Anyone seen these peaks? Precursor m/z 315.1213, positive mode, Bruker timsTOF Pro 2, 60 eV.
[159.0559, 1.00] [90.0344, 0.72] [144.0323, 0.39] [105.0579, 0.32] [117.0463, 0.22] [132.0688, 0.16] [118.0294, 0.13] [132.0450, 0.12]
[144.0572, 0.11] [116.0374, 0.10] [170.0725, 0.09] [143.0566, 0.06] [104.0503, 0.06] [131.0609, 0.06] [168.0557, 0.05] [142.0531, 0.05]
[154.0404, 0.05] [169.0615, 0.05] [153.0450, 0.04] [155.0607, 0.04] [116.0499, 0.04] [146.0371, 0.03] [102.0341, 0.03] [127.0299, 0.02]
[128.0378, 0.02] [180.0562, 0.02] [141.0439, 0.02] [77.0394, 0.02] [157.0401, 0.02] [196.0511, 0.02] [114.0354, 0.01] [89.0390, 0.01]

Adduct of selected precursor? [M+H]+
Composition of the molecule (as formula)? C14H14N6O3
Product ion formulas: 159.0559 C9H7N2O+, 155.0607 C10H7N2+, 153.0450 C10H5N2+, 144.0572 C8H6N3+, 142.0531 C9H6N2+, 118.0294 C7H4NO+, 104.0503 C7H6N+, 90.0344 C6H4N+
Any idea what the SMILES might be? COCc1cc(C(=O)Nc2cccc(-c3nnnn3C)c2)no1
